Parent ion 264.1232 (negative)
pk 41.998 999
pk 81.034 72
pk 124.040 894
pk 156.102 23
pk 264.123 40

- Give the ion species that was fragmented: [M-H]-
- Determine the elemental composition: C14H19NO4
- The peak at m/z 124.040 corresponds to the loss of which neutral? C8H12O2
- What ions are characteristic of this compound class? 41.998 = cyanate
- Connectivity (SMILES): OC(=O)C1CCCCCC1NC(=O)c1ccoc1C
- Instrument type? Orbitrap ID-X
- Collision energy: 45% (normalized)
